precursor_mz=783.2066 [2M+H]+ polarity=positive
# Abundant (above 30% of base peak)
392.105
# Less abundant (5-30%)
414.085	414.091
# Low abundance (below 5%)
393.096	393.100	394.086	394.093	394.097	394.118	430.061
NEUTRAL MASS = 391.0978
FORMULA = C16H17F4N3O2S
FRAGMENTS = 392.105 C16H18F4N3O2S+
INSTRUMENT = Bruker timsTOF Pro 2
COLLISION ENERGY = 20 eV
CCS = 255.0
